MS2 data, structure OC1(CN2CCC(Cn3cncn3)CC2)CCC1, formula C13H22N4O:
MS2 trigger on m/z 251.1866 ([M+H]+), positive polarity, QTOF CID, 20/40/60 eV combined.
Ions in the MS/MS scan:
Peak	mz	Abund	annotation
1	79.056	4	C6H7+
2	81.071	3	C6H9+
3	94.067	4	C6H8N+
4	96.082	2	C6H10N+
5	98.098	35	C6H12N+
6	108.082	3	C7H10N+
7	120.082	3	C8H10N+
8	134.097	4	C9H12N+
9	135.105	3	C9H13N+
10	136.113	34	C9H14N+
11	154.124	3	C9H16NO+
12	164.144	14	C11H18N+
13	182.155	76	C11H20NO+
14	205.146	26	C11H17N4+
15	233.177	40	C13H21N4+
16	251.187	100	C13H23N4O+
CCS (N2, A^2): 161.4
